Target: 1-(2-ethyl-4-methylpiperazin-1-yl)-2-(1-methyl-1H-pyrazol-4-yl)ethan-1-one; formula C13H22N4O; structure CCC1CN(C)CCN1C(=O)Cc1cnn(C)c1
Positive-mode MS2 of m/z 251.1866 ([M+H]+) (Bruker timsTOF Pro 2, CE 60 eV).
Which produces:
Minor (0-5%): 82.0653
Intermediate (5-30%): 86.0965, 98.0839
Dominant (30-100%): 95.0607
CCS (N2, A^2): 153.5
